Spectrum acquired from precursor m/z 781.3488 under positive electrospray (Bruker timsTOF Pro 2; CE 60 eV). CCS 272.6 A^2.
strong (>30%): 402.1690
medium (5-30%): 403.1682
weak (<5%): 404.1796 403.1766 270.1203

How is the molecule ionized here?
[2M+Na]+
Write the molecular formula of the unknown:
C23H25NO4
